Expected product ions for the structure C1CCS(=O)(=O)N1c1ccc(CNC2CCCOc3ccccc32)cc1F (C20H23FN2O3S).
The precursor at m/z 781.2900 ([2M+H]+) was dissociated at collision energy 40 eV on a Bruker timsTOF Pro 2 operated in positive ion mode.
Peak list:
91.055   4 "C7H7+"; 147.081   100; 228.049   70 "C10H11FNO2S+"
